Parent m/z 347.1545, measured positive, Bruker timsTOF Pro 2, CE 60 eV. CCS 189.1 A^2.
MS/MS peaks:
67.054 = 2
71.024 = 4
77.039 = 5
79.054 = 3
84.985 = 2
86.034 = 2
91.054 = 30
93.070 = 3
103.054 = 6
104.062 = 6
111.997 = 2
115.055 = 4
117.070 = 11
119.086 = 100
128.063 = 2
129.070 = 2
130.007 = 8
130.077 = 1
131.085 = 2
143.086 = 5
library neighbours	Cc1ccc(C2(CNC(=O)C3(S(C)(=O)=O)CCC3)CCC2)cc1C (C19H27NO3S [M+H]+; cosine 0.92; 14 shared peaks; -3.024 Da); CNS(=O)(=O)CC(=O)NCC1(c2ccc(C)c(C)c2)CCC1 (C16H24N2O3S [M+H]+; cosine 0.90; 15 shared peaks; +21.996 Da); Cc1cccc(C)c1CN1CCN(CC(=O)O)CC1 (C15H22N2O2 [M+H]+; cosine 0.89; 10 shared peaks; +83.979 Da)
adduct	[M+H]+
candidate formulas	C14H20F6N2O (-2.2 ppm), C17H22N4O2S (+2.5 ppm), C16H24ClFN2O3 (+3.7 ppm); 69 CHNOPSFCl formulas within 10 ppm
formula	C17H22N4O2S
fragments	119.086 C9H11+, 117.070 C9H9+, 91.054 C7H7+
rdbe	9
smiles	Cc1ccc(C2(CNC(=O)CSc3n[nH]c(=O)[nH]3)CCC2)cc1C
